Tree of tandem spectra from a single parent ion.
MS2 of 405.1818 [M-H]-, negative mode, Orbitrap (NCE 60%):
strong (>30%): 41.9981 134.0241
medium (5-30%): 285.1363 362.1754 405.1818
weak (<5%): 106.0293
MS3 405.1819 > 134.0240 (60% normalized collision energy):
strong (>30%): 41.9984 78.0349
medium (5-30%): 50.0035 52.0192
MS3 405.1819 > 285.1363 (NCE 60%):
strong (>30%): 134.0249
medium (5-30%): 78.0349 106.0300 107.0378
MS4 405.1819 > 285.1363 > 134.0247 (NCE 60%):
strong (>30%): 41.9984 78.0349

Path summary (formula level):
C24H25N2O4- -(C17H21NO2)-> C7H4NO2-
C24H25N2O4- -(C7H6NO)-> C17H19NO3- -(C10H15O)-> C7H4NO2-
Question: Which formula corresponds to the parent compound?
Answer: C24H26N2O4
Question: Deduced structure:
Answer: NC(=O)c1cccc(Oc2ccc(NC(=O)C34CC5CC(CC(O)(C5)C3)C4)cc2)c1
